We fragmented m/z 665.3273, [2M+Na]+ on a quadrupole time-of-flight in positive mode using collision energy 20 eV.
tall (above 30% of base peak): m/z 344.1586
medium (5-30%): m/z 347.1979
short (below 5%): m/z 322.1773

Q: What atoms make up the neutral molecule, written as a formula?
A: C16H23N3O4
